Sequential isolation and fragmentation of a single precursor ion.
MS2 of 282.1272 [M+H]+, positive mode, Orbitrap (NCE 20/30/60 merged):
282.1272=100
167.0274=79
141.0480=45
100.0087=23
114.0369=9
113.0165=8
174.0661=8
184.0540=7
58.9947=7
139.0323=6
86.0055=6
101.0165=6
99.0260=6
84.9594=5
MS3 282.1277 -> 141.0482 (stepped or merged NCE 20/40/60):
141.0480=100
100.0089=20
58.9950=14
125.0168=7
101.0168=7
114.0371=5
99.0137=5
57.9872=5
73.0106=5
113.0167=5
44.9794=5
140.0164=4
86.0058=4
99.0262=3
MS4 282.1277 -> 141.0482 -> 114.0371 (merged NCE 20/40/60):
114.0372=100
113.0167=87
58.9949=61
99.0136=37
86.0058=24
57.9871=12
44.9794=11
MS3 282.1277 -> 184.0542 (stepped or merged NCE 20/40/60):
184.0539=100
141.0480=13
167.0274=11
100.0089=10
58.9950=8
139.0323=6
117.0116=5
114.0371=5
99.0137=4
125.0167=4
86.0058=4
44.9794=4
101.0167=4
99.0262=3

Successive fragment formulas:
C13H20N3O2S+ -(C7H11NO2)-> C6H9N2S+ -(CHN)-> C5H8NS+
C13H20N3O2S+ -(C6H10O)-> C7H10N3OS+
Formula	C13H19N3O2S
Smiles	CC(NC(=O)c1cnc(NC2CC2)s1)C1CCOC1
